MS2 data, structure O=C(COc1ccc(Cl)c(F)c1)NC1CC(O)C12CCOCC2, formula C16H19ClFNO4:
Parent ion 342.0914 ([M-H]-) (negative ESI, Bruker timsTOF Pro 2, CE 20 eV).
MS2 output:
{"ms2": [[144.001,2],[144.986,100],[202.008,20],[266.076,9],[284.087,11],[342.092,86]]}
CCS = 177.3
